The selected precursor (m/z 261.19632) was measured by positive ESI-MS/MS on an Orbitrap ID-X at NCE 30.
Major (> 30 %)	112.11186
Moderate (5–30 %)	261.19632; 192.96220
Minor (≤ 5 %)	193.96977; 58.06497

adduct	[M+H]+
formula	C16H24N2O
fragments	112.11186 C7H14N+
rdbe	6
groups	amide; tertiary amine; benzene ring
smiles	Cc1cccc(C)c1NC(=O)CN1CCCCCC1
name	Pincainide
